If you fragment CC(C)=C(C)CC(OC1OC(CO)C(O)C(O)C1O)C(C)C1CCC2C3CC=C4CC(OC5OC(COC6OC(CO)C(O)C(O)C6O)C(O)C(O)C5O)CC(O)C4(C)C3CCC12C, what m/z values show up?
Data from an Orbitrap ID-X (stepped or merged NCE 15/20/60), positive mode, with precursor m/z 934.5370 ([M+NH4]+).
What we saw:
69.070, int 0.14 <C5H9+>
81.070, int 0.14 <C6H9+>
83.085, int 0.14 <C6H11+>
85.028, int 0.37 <C4H5O2+>
93.069, int 0.14
95.085, int 0.19
105.070, int 0.14
145.049, int 0.36 <C6H9O4+>
157.101, int 0.33
159.116, int 0.17
163.060, int 0.24 <C6H11O5+>
255.211, int 0.36
275.149, int 0.45 <C13H23O6+>
325.113, int 0.27 <C12H21O10+>
329.248, int 0.15
377.320, int 1.00
395.331, int 0.42
413.342, int 0.34
557.384, int 0.72 <C34H53O6+>
593.406, int 0.14 <C34H57O8+>
